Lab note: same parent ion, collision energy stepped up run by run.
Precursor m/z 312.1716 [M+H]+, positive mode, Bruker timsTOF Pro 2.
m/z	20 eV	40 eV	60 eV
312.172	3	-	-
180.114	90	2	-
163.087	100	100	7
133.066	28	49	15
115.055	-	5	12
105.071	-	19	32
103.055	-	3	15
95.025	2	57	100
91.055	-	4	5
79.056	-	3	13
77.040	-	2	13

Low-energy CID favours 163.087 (C9H11N2O+), whereas high-energy CID favours 95.025 (C4H3N2O+).
{"fragments": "180.114 C9H14N3O+; 163.087 C9H11N2O+; 133.066 C9H9O+; 115.055 C9H7+; 105.071 C8H9+; 103.055 C8H7+; 95.025 C4H3N2O+; 79.056 C6H7+", "formula": "C18H21N3O2", "smiles": "O=C(NC1c2ccccc2CC1O)c1ccn(C2CCCC2)n1"}
